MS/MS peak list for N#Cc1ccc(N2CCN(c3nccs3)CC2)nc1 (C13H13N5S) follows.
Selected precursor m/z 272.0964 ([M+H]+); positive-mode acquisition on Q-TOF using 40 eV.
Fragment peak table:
86.006 5 C3H4NS+
100.022 30
103.030 30 C6H3N2+
119.061 25 C7H7N2+
120.057 12 C6H6N3+
127.033 65 C5H7N2S+
129.046 4 C8H5N2+
130.041 4 C7H4N3+
144.055 7 C8H6N3+
146.072 100 C8H8N3+
157.065 4
172.087 29 C10H10N3+
